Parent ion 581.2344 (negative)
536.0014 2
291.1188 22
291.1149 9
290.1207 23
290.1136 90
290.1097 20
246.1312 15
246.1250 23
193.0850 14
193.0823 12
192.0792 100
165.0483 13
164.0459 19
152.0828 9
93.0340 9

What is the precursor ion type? [2M-H]-
Formula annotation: C14H17N3O4
Major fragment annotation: 290.1136 C14H16N3O4-, 246.1250 C13H16N3O2-, 152.0828 C7H10N3O-, 93.0340 C6H5O-
What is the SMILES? CCn1cc(C(=O)N(C)Cc2cc(C(=O)O)c(C)o2)cn1
Instrument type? Bruker timsTOF Pro 2
Collision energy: 20/40/60 eV combined
CCS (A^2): 239.4
